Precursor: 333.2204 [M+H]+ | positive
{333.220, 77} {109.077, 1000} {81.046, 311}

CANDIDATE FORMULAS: C17H25FN6 (+2.0 ppm), C16H29FN2O4 (+6.0 ppm), C14H29FN6S (-8.2 ppm); 16 CHNOPSFCl formulas within 10 ppm
FORMULA: C17H25FN6
RDBE: 8
SMILES: CCc1ncnc(N2CCCN(Cc3cnn(CC)c3)CC2)c1F
NAME: 1-[(1-ethyl-1H-pyrazol-4-yl)methyl]-4-(6-ethyl-5-fluoropyrimidin-4-yl)-1,4-diazepane
INSTRUMENT: Bruker timsTOF Pro 2
COLLISION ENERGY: 20/40/60 eV combined
CCS: 179.2
